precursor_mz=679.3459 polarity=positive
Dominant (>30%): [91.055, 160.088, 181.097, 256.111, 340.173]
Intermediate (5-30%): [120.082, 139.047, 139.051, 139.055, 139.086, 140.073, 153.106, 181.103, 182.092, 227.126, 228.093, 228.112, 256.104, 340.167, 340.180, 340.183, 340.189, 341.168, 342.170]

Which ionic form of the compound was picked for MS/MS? [2M+H]+. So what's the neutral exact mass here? 339.1695. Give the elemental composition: C18H21N5O2. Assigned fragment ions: 182.092 C8H12N3O2+, 181.097 C9H13N2O2+, 160.088 C9H10N3+, 139.051 C6H7N2O2+, 120.082 C8H10N+. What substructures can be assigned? amide, benzene ring, imidazole. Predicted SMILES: c1c[nH]c(-c2cccc(NC(=O)CCCc3nc(CCC)no3)c2)n1. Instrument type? Bruker timsTOF Pro 2. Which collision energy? 60 eV. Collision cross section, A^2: 250.2.
